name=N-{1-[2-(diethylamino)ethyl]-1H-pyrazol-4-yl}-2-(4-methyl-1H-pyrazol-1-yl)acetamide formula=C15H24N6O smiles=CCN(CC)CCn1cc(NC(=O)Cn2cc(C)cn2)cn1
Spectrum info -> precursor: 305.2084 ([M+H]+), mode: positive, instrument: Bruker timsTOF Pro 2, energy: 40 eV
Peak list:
BIG PEAKS (over 30%)	191.126, 245.140, 274.166 [C14H20N5O+]
MID-SIZE PEAKS (5 to 30%)	155.059, 200.117, 207.123 [C10H15N4O+], 219.123
Ion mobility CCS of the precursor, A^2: 169.2
